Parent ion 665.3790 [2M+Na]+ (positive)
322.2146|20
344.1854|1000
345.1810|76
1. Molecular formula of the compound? C19H23N5
2. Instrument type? Bruker timsTOF Pro 2
3. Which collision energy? 20 eV
4. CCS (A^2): 255.7
